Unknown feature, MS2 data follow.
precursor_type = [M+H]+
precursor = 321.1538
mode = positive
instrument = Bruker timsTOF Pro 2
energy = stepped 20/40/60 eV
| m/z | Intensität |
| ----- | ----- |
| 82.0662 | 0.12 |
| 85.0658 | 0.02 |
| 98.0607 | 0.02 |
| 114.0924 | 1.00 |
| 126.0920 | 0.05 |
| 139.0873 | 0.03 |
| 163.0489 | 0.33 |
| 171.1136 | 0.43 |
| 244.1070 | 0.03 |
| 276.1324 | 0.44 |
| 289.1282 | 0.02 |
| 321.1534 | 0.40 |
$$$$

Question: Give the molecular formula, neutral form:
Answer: C13H19F3N4O2
Question: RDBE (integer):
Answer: 5
Question: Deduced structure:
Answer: COCC1(C(N)=O)CCCN1Cc1nccn1CC(F)(F)F
Question: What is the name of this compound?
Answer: 2-(methoxymethyl)-1-{[1-(2,2,2-trifluoroethyl)-1H-imidazol-2-yl]methyl}pyrrolidine-2-carboxamide
